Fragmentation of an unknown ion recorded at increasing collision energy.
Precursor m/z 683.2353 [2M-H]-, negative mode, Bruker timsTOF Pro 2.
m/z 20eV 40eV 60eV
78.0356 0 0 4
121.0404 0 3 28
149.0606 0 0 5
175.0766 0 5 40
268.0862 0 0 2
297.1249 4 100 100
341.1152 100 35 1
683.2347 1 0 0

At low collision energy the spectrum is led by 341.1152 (C18H17N2O5-); at high energy, 297.1249 (C17H17N2O3-) takes over.
{"fragments": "341.1152 C18H17N2O5-, 297.1249 C17H17N2O3-, 175.0766 C11H11O2-, 121.0404 C6H5N2O-", "formula": "C18H18N2O5", "smiles": "CCC(NC(=O)c1cccc(C(=O)O)n1)c1ccc2c(c1)OCCO2"}
